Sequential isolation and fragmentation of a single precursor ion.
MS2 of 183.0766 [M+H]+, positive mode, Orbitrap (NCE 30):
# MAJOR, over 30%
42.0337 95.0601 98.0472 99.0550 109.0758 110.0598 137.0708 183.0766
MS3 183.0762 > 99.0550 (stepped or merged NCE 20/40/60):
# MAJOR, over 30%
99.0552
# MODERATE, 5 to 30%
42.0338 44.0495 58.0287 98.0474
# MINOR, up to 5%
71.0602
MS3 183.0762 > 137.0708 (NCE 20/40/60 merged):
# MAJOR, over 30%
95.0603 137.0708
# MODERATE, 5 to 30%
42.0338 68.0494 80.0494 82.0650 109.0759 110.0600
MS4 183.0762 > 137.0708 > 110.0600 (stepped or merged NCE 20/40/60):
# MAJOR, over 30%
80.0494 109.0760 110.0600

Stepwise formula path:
C8H11N2O3+ -(C4H4O2)-> C4H7N2O+
C8H11N2O3+ -(CH2O2)-> C7H9N2O+ -(CHN)-> C6H8NO+
- Formula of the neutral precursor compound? C8H10N2O3
- Putative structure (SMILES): Cn1cc(OC2(C(=O)O)CC2)cn1
